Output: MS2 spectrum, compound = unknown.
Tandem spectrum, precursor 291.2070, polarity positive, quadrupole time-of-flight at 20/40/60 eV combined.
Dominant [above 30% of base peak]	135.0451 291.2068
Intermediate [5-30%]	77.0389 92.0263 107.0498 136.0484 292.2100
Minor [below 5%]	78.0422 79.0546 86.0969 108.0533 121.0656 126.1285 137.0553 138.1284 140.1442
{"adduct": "[M+H]+", "formula": "C17H26N2O2", "smiles": "COc1ccc(C(=O)NCC2CCCN(C(C)C)C2)cc1"}
